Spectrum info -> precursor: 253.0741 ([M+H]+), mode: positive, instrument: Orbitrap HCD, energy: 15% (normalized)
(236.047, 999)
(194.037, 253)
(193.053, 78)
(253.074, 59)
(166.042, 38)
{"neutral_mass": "252.0666", "formula": "C12H13ClN2O2", "fragments": "236.047 C12H11ClNO2+, 194.037 C10H9ClNO+, 193.053 C10H10ClN2+, 166.042 C9H9ClN+", "neutral_losses": "H3N (ammonia) to 236.047", "smiles": "O(C)C(=O)C(N)Cc1c[nH]c2c(Cl)cccc12"}
